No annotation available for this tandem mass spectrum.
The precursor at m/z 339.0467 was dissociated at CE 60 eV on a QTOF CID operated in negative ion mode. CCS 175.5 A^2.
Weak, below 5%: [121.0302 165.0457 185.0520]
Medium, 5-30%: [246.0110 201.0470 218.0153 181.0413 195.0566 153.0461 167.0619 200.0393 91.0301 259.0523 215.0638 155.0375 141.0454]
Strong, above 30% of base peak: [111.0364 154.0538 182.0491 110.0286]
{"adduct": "[M-H]-", "formula": "C14H13FN2O5S", "smiles": "COC(=O)c1ccc(S(=O)(=O)Nc2ccncc2F)cc1OC"}
